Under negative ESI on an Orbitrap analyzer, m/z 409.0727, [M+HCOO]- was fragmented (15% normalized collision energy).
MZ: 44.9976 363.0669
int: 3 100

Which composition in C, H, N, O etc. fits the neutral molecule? C18H18Cl2N2O2. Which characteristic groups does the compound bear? amide, benzene ring, aryl chloride. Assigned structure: O=C(NCCCCNC(=O)c1cccc(Cl)c1)c1cccc(Cl)c1.
